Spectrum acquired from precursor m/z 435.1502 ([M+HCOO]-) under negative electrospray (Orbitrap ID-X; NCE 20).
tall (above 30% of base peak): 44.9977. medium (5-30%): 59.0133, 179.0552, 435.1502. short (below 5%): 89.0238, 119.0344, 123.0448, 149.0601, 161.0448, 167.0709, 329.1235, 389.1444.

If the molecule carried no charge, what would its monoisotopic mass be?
390.1526
Identify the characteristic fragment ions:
59.0133 = acetate or sugar cross-ring ion
Proposed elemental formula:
C17H26O10
Functional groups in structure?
ester, alcohol, glycoside
Output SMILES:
OCC1OC(OC2OC=CC3(O)CCC(C)(OC(C)=O)C23)C(O)C(O)C1O
What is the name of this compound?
reptoside
Has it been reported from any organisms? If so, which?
Ajuga reptans, Ajuga decumbens, Betonica officinalis, Betonica macrantha and others
